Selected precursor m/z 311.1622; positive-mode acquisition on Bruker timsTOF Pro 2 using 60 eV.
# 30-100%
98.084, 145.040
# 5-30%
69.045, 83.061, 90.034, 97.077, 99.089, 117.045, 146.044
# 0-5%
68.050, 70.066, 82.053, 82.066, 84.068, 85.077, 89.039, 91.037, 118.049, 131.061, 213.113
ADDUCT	[M+H]+
NEUTRAL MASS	310.1542
CANDIDATE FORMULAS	C16H18N6O (+2.3 ppm), C11H18F4N6 (+6.5 ppm), C15H25F3OS (-9.3 ppm); 33 CHNOPSFCl formulas within 10 ppm
FORMULA	C16H18N6O
FRAGMENTS	145.040 C8H5N2O+; 117.045 C7H5N2+; 98.084 C5H10N2+; 97.077 C5H9N2+; 83.061 C4H7N2+
RDBE	11
SMILES	CN1CCN(C(=O)c2n[nH]c3ccccc23)CC1c1ncc[nH]1
NAME	3-[3-(1H-imidazol-2-yl)-4-methylpiperazine-1-carbonyl]-1H-indazole
